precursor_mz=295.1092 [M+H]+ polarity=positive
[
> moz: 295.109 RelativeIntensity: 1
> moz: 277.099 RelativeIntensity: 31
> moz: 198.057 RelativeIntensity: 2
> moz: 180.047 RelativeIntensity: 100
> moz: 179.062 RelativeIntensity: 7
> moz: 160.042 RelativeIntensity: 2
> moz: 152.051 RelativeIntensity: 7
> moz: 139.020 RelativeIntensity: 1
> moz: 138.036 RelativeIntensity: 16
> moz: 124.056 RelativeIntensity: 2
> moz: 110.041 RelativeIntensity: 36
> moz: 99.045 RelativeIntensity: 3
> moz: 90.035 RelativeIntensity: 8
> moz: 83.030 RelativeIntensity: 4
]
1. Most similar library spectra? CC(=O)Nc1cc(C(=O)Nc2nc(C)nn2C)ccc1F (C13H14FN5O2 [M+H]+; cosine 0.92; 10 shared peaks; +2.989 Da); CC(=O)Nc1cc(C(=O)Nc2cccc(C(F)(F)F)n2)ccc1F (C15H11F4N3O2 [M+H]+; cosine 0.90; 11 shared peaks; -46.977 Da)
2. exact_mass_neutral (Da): 294.1016
3. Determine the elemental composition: C14H15FN2O4
4. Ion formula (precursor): C14H16FN2O4+
5. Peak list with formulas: 277.099 C14H14FN2O3+, 180.047 C9H7FNO2+, 179.062 C9H8FN2O+, 152.051 C8H7FNO+, 138.036 C7H5FNO+, 110.041 C6H5FN+
6. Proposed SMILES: CC(=O)Nc1cc(C(=O)NCC2(C(=O)O)CC2)ccc1F
7. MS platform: Bruker timsTOF Pro 2
8. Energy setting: 20/40/60 eV combined
9. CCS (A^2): 167.9
